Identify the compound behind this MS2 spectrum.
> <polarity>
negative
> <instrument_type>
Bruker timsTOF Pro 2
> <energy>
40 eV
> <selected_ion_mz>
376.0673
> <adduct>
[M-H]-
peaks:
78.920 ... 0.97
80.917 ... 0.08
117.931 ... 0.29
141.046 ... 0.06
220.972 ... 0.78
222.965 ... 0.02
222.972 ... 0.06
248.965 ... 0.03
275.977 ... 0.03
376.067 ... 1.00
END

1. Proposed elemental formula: C17H20BrN3O2
2. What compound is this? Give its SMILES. CCN(CC1CCOC1)C(=O)c1[nH]nc(-c2ccccc2)c1Br
